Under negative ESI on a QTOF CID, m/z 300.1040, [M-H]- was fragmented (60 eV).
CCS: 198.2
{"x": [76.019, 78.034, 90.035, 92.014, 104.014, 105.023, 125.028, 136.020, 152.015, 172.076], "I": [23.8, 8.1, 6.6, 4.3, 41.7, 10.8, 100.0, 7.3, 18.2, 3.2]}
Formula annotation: C17H16FNO3. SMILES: Cc1cc2c(cc1C)C(C(=O)Nc1ccc(O)cc1F)CO2.
